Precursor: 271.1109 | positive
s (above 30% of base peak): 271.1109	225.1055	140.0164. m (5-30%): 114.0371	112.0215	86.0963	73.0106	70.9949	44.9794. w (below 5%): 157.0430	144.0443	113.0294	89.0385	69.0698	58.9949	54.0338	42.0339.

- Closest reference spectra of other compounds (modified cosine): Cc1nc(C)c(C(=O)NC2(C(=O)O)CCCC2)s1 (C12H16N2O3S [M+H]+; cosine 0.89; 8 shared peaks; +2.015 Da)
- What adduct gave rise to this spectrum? [M+H]+
- What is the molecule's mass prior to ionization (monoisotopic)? 270.1038
- Elemental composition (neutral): C12H18N2O3S
- Which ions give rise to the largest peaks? 225.1055 C11H17N2OS+; 157.0430 C6H9N2OS+; 140.0164 C6H6NOS+; 114.0371 C5H8NS+; 112.0215 C5H6NS+; 86.0963 C5H12N+; 54.0338 C3H4N+
- Losses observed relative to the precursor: CH2O2 (formic acid (or H2O + CO)) to 225.1055
- Which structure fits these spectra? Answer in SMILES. CCC(C)C(NC(=O)c1sc(C)nc1C)C(=O)O
- MS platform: Orbitrap ID-X, MSn scans merged into one pseudo-MS2
- Which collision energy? stepped or merged NCE 20/30/40/60
